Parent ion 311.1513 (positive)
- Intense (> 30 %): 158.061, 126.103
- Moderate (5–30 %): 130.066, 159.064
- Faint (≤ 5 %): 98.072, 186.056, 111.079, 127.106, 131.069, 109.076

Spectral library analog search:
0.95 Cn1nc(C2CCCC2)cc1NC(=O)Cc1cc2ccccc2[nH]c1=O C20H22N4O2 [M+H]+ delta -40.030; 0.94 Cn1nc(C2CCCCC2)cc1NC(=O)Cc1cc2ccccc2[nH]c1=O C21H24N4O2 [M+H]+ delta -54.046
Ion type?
[M+H]+
Computed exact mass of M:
310.1430
Suggest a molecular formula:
C17H18N4O2
Exercise: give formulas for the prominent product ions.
158.061 C10H8NO+; 130.066 C9H8N+; 126.103 C6H12N3+; 98.072 C4H8N3+
Sum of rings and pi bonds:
11
Which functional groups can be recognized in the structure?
amide, benzene ring, pyridine, pyrazole
Best-matching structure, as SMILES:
CCc1cc(NC(=O)Cc2cc3ccccc3[nH]c2=O)n(C)n1
MS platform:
Bruker timsTOF Pro 2
Energy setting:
40 eV
CCS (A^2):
176.7
